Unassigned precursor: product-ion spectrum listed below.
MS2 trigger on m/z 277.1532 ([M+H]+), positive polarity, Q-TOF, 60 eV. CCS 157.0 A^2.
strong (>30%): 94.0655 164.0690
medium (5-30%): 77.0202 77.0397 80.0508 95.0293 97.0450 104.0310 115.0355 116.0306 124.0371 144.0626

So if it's [M+H]+, the molecule itself is 277.1532 - 1.0073 = 276.1459 Da.
Mass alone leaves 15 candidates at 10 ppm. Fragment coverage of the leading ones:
C8H17FN8O2 +0.3 ppm, 59%
C13H19F3N2O +3.5 ppm, 97%
C13H22F2N2S -4.5 ppm, 69%
C16H18F2N2 +7.7 ppm, 69%
C13H19F3N2O accounts for m/z 164.0690 as C7H9F3N+, something the runner-up C16H18F2N2 cannot do.
C13H19F3N2O was retained as the molecular formula: +3.5 ppm, RDBE 4, best fragment agreement.
Reading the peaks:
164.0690 C7H9F3N+, loss of C6H11NO
124.0371 C4H5F3N+, loss of C9H15NO
116.0306 C5H4F2N+, loss of C8H16FNO
115.0355 C6H5F2+, loss of C7H15FN2O
104.0310 C4H4F2N+, loss of C9H16FNO
94.0655 C6H8N+, loss of C7H12F3NO
77.0202 C3H3F2+, loss of C10H17FN2O
The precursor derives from rac-1-ethyl-N-{[(1R,5S)-5-(trifluoromethyl)-3-azabicyclo[3.1.0]hexan-1-yl]methyl}cyclopropane-1-carboxamide (C13H19F3N2O), SMILES CCC1(C(=O)NCC23CNCC2(C(F)(F)F)C3)CC1.
